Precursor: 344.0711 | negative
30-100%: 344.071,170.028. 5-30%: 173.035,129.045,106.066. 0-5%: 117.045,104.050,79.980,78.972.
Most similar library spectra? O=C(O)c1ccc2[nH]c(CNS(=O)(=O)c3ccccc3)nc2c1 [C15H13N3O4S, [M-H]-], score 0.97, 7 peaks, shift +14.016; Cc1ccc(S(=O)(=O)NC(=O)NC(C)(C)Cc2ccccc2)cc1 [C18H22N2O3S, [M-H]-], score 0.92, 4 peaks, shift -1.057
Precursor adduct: [M-H]-
Formula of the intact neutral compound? C16H15N3O4S
Product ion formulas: 173.035 C9H5N2O2-, 170.028 C7H8NO2S-, 129.045 C8H5N2-
Count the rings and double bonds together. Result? 11
Elucidated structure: Cc1ccc(S(=O)(=O)NCc2nc3cc(C(=O)O)ccc3[nH]2)cc1
MS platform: Bruker timsTOF Pro 2
Which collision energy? 20/40/60 eV combined
CCS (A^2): 182.1
